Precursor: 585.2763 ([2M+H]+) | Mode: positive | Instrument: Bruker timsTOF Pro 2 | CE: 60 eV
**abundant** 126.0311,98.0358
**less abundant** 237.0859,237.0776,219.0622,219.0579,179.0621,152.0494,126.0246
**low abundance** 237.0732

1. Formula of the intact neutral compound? C14H17FN4O2
2. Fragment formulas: 237.0776 C13H9N4O+
3. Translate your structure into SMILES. CC(C)(C)n1ncn(CC(=O)Nc2ccccc2F)c1=O
